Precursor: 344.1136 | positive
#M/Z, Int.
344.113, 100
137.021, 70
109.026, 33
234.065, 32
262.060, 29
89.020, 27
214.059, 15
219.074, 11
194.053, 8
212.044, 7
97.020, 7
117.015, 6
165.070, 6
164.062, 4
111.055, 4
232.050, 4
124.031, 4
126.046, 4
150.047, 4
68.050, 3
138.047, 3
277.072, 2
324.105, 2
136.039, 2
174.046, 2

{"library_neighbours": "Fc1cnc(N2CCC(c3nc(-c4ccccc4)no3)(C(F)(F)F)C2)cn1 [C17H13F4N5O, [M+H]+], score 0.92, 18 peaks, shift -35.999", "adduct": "[M+H]+", "formula": "C14H13F4N5O", "smiles": "Fc1cnc(N2CCC(c3nc(C4CC4)no3)(C(F)(F)F)C2)cn1", "instrument": "Bruker timsTOF Pro 2", "collision_energy": "stepped 20/40/60 eV", "ccs": "172.2"}
